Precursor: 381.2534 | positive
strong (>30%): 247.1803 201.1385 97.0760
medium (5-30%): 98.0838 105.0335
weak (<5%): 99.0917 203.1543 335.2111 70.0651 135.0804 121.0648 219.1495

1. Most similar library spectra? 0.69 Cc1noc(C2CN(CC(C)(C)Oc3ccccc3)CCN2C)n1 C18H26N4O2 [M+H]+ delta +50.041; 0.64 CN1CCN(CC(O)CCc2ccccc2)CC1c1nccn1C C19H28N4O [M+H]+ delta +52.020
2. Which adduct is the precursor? [M+H]+
3. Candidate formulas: C24H32N2O2 (-0.7 ppm), C21H36ClF3 (+0.9 ppm), C19H33ClN6 (+1.6 ppm), C21H33FN2O3 (-3.7 ppm); 14 CHNOPSFCl formulas within 5 ppm
4. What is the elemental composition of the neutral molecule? C24H32N2O2
5. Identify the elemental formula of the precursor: C24H33N2O2+
6. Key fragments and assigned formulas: 247.1803 C15H23N2O+, 201.1385 C13H17N2+, 105.0335 C7H5O+, 98.0838 C5H10N2+, 97.0760 C5H9N2+
7. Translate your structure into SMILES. CCOC(CN1CCN(CC(C)C(=O)c2ccccc2)CC1)c1ccccc1
8. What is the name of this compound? Eprazinone
9. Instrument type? Orbitrap ID-X
10. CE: NCE 30
